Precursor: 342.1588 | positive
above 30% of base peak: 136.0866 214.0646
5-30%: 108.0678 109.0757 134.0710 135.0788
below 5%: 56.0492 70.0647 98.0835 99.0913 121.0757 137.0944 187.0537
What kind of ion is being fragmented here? [M+H]+. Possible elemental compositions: C13H25ClFN3O4 (-0.7 ppm), C14H23N5O3S (-1.9 ppm), C14H26ClF2N3S (+3.3 ppm); 19 CHNOPSFCl formulas within 5 ppm. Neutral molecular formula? C14H23N5O3S. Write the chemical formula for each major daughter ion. 214.0646 C8H12N3O2S+; 136.0866 C7H10N3+; 134.0710 C7H8N3+. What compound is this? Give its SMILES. CN1CCN(C(=O)C2c3cnn(C)c3CCN2S(C)(=O)=O)CC1. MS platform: Orbitrap ID-X. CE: NCE 60%.
